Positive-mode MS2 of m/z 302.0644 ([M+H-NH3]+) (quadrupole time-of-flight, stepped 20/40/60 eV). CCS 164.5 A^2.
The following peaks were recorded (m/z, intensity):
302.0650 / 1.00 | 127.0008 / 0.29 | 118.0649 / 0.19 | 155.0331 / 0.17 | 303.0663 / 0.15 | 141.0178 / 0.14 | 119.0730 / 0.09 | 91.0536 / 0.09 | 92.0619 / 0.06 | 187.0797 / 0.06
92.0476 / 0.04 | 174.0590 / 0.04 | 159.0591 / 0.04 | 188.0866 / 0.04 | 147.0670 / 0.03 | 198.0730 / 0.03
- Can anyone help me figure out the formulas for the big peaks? 155.0331 C8H8FS+, 141.0178 C7H6FS+, 127.0008 C6H4FS+, 119.0730 C8H9N+, 118.0649 C8H8N+
- m/z 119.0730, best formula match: C8H9N+
- Precursor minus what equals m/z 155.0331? C8H5NO2
- Neutral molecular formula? C16H15FN2O2S
- functional_groups: amide; thioether; benzene ring; aryl fluoride
- SMILES: NC(=O)c1cccc(NC(=O)CCSc2ccc(F)cc2)c1
- Which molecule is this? 3-{3-[(4-fluorophenyl)sulfanyl]propanamido}benzamide
